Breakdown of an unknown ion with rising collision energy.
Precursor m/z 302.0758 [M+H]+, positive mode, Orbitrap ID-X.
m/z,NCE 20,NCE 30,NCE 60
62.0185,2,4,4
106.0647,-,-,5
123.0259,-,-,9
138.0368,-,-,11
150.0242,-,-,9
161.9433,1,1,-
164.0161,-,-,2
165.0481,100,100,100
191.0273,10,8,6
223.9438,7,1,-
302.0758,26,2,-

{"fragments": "165.0481 C8H9N2S+", "formula": "C15H12FN3OS", "smiles": "Cc1ccc2nc(NC(=O)Nc3ccc(F)cc3)sc2c1"}
